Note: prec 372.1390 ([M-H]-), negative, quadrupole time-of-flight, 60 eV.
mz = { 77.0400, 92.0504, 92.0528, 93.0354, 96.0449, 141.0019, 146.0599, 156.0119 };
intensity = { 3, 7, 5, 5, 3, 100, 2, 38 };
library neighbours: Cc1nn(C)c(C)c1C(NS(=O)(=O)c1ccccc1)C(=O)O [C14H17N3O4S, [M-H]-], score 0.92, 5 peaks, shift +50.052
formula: C19H23N3O3S
precursor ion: C19H22N3O3S-
fragments: 156.0119 C6H6NO2S-; 141.0019 C6H5O2S-; 93.0354 C6H5O-; 92.0528 C3H10NS-; 92.0504 C6H6N-
smiles: O=C(CCN1CCN(S(=O)(=O)c2ccccc2)CC1)Nc1ccccc1
